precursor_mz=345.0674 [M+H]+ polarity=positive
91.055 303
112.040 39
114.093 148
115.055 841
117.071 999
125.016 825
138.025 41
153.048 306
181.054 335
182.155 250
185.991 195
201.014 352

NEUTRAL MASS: 344.0598
FORMULA: C14H17ClN2O4S
DIAGNOSTIC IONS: 91.055 = benzyl/tropylium
SMILES: CC(C)c1ccc(Cl)c(S(=O)(=O)NC2CC(=O)N(C)C2=O)c1
INSTRUMENT: Bruker timsTOF Pro 2
COLLISION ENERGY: 40 eV
CCS: 187.1
